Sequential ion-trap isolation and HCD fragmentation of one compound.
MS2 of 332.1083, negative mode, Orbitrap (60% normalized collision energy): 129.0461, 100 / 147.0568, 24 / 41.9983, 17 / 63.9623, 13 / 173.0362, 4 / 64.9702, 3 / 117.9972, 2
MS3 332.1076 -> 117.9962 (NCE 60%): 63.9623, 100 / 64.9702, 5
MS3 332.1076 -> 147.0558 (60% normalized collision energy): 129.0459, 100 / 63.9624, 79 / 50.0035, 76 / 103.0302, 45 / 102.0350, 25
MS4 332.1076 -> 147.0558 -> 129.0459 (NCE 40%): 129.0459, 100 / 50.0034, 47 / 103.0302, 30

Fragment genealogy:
C16H18N3O3S- -(C13H14N2O)-> C3H4NO2S-
adduct	[M-H]-
formula	C16H19N3O3S
smiles	N(C(=O)c1ccnc2ccncc12)C1CCS(=O)(=O)C(C)(C)C1
